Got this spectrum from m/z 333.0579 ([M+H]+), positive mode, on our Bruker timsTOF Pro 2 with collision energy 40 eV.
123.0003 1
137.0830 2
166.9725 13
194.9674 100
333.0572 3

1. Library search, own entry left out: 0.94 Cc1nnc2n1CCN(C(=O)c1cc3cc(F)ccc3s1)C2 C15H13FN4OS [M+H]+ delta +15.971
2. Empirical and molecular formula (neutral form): C15H13ClN4OS
3. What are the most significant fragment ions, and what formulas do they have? 194.9674 C9H4ClOS+, 166.9725 C8H4ClS+
4. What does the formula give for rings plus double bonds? 11
5. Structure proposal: n1nc(C)n2c1CN(C(=O)c1sc3ccccc3c1Cl)CC2
